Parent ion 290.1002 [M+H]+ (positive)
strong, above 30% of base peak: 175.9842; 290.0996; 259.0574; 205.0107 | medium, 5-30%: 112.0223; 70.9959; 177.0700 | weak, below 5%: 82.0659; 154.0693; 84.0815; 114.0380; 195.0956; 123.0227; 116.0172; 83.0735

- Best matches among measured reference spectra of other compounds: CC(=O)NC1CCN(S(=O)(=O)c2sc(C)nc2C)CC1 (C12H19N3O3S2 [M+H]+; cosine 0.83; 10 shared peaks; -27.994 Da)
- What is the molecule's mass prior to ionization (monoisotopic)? 289.0919
- Deduce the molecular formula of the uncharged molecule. C11H19N3O2S2
- What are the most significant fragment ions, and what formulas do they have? 259.0574 C10H15N2O2S2+; 205.0107 C6H9N2O2S2+; 175.9842 C5H6NO2S2+
- Ring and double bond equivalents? 4
- Putative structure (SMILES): CNC1CCN(S(=O)(=O)c2sc(C)nc2C)CC1
- MS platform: Bruker timsTOF Pro 2
- Energy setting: 20/40/60 eV combined
- CCS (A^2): 162.3
